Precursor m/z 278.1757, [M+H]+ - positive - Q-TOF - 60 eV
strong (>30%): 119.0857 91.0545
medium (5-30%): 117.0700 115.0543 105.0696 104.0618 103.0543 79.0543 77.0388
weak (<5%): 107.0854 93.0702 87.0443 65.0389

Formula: C16H23NO3
Smiles: Cc1cc(C)cc(CC(C)NC(=O)C2COCCO2)c1
Name: N-[1-(3,5-dimethylphenyl)propan-2-yl]-1,4-dioxane-2-carboxamide
